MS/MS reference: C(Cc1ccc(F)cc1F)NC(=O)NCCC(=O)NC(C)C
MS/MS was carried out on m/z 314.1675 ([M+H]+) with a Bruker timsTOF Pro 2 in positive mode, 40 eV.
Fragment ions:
m/z:72.045; ab:159 | m/z:98.024; ab:138 | m/z:101.039; ab:48 | m/z:102.091; ab:102 | m/z:113.108; ab:75 | m/z:114.092; ab:549 | m/z:115.051; ab:245 | m/z:121.045; ab:153 | m/z:131.118; ab:375 | m/z:141.051; ab:999 | m/z:157.098; ab:225 | m/z:158.077; ab:57
CCS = 171.2
